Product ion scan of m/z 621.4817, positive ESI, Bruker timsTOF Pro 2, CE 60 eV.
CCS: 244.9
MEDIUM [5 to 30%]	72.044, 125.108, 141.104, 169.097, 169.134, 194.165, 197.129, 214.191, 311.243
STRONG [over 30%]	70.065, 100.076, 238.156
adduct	[2M+H]+
formula	C16H30N4O2
diagnostic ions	70.065 = pyrrolinium (proline/pyrrolidine immonium)
smiles	CCN(CC)C(=O)N1CCCC(CNC(=O)C2CCCN2)C1
